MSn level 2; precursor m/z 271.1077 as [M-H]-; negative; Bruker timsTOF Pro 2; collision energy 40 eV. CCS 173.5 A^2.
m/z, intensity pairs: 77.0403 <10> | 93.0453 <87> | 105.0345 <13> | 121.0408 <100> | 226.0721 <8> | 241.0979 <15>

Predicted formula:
C15H16N2O3
Any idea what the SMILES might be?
COC(C(=O)Nc1cnccc1CO)c1ccccc1
